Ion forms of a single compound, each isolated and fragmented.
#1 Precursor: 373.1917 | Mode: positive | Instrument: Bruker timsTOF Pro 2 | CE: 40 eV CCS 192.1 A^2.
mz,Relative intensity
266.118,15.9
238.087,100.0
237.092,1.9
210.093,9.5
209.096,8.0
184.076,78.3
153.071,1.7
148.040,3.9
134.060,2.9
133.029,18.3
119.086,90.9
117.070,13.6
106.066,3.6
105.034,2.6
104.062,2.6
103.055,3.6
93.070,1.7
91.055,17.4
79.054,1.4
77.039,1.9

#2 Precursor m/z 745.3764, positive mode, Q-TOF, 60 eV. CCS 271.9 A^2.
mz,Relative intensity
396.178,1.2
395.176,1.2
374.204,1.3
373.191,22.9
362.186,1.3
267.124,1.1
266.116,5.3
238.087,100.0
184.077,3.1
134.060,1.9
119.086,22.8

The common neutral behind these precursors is 372.1844 from 373.1917 as [M+H]+; 372.1846 from 745.3764 as [2M+H]+.
Formula: C24H24N2O2
Fragments: from the [M+H]+ precursor, 266.118 C17H16NO2+; 238.087 C15H12NO2+; 133.029 C8H5O2+; 119.086 C9H11+; 91.055 C7H7+
Name: N1-methyl-N3-[2-(2-methylphenyl)ethyl]-N1-phenylbenzene-1,3-dicarboxamide
Smiles: Cc1ccccc1CCNC(=O)c1cccc(C(=O)N(C)c2ccccc2)c1
